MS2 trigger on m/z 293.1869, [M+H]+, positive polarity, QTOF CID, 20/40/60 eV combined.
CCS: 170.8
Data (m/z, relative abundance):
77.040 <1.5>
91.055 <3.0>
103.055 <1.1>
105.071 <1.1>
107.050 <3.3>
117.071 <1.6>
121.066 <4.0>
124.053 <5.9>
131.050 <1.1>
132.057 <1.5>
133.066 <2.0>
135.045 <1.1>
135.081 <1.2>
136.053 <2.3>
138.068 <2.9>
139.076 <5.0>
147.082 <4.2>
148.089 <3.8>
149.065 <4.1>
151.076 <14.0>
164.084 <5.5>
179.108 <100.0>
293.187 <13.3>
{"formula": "C16H24N2O3", "rdbe": "6", "smiles": "C(=O)(N1CCC(N)C1)C(C)(C)c1ccc(OC)c(OC)c1"}
